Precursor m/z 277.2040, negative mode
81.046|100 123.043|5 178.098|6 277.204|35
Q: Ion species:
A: [M-H]-
Q: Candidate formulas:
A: C12H27FN4O2 (-1.9 ppm), C15H26N4O (+2.2 ppm), C14H31ClN2O (-4.4 ppm), C14H30O5 (+7.0 ppm); 7 CHNOPSFCl formulas within 10 ppm
Q: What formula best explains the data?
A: C15H26N4O
Q: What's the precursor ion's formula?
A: C15H25N4O-
Q: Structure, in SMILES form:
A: CC(C)(CNC(=O)c1n[nH]cc1C)N1CCCC(C)C1
Q: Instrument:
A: Bruker timsTOF Pro 2
Q: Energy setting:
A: 40 eV
Q: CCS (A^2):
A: 175.5
